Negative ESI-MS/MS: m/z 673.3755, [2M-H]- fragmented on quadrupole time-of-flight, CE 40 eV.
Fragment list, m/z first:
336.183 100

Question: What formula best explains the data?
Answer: C19H23N5O
Question: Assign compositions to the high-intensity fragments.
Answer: 336.183 C19H22N5O-
